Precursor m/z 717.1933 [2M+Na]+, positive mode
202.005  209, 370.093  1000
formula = C13H16F3N5OS
precursor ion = C26H32F6N10NaO2S2+
instrument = Bruker timsTOF Pro 2
collision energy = 60 eV
ccs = 252.3
